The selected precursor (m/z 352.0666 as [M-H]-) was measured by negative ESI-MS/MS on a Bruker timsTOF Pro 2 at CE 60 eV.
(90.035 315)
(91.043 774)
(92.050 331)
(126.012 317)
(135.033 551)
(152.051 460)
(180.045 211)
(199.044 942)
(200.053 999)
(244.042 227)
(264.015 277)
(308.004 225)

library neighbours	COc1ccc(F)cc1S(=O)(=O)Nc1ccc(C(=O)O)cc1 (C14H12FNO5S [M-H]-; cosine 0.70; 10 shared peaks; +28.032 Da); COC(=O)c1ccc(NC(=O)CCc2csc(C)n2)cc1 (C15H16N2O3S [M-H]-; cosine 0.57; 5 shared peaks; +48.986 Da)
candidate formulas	C16H16FNO5S (+1.6 ppm), C9H13F6N5OS (-1.8 ppm), C19H15NO4S (+4.8 ppm), C20H16FNS2 (+8.7 ppm), C10H17Cl2N7O3 (-8.8 ppm); 111 CHNOPSFCl formulas within 10 ppm
formula	C16H16FNO5S
smiles	CCOC(=O)c1ccc(NS(=O)(=O)c2cc(F)ccc2OC)cc1
